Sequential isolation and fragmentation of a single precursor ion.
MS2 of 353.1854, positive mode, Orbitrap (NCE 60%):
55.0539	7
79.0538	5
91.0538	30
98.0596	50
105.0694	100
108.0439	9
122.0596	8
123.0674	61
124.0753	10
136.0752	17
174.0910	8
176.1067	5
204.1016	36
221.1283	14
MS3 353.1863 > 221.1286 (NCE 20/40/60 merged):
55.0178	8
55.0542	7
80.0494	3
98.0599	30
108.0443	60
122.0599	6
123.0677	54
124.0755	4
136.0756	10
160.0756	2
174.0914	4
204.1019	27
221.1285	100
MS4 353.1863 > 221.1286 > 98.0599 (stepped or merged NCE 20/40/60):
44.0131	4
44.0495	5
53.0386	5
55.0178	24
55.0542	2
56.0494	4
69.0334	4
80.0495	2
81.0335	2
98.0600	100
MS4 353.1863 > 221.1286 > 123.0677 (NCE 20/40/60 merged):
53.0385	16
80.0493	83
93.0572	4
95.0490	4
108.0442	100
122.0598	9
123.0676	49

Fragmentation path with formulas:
C21H25N2O3+ -(C9H8O)-> C12H17N2O2+ -(C7H9NO)-> C5H8NO+
C21H25N2O3+ -(C9H8O)-> C12H17N2O2+ -(C5H8NO)-> C7H9NO+
Question: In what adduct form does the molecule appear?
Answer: [M+H]+
Question: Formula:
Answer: C21H24N2O3
Question: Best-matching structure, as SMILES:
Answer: COc1ccc(N2CC(CNC(=O)CCc3ccccc3)CC2=O)cc1
